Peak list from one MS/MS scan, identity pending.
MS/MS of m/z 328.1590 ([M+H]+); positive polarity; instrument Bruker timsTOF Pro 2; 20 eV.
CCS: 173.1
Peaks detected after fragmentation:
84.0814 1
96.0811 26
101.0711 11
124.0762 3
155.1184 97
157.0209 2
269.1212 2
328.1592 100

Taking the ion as [M+H]+, the neutral mass is 328.1590 - 1.0073 = 327.1517 Da.
With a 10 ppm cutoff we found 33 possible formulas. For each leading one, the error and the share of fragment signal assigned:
C16H23ClFN3O +1.1 ppm, 100%
C14H19F2N5O2 +3.2 ppm, 100%
C17H18FN5O +6.7 ppm, 100%
C9H22FN7O3S +8.7 ppm, 100%
Coverage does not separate C16H23ClFN3O from C14H19F2N5O2; the formula is C16H23ClFN3O (+1.1 ppm, RDBE 6).
Explaining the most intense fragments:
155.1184 C8H15N2O+, loss of C8H9ClFN
101.0711 C4H9N2O+, loss of C12H15ClFN
96.0811 C6H10N+, loss of C10H14ClFN2O
Possible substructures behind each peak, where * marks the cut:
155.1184 *C1CCN(CC(=O)NC)CC1
96.0811 *CN1CCC(*)CC1
It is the C16H23ClFN3O compound drawn as CNC(=O)CN1CCC(NCc2c(F)cc(C)cc2Cl)CC1.
